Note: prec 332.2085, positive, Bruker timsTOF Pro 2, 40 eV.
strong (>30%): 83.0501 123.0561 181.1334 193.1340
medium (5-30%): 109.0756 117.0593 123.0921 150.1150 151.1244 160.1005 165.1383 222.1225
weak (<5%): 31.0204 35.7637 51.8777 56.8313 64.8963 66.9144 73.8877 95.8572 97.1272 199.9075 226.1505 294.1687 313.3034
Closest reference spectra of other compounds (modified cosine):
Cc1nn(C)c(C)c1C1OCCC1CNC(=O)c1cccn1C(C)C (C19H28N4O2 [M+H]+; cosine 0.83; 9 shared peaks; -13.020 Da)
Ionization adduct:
[M+H]+
Q: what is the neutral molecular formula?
C17H25N5O2
What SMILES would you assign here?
CCc1cc(C(=O)NCC2CCOC2c2c(C)nn(C)c2C)[nH]n1
So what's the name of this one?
3-ethyl-N-{[(2S,3R)-2-(1,3,5-trimethyl-1H-pyrazol-4-yl)oxolan-3-yl]methyl}-1H-pyrazole-5-carboxamide
